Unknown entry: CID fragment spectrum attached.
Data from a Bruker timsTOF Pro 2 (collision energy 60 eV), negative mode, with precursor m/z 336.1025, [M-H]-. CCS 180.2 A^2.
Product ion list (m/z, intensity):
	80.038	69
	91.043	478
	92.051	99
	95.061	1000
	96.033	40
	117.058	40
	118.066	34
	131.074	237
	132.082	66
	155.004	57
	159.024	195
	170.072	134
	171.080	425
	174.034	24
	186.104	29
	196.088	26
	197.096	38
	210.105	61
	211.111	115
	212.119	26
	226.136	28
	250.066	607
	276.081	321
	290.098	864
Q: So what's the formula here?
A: C15H19N3O4S
Q: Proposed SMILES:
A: Cc1ncc(S(=O)(=O)Nc2ccc(C(C)(C)C(=O)O)cc2)n1C
Q: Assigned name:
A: 2-[4-(1,2-dimethyl-1H-imidazole-5-sulfonamido)phenyl]-2-methylpropanoic acid
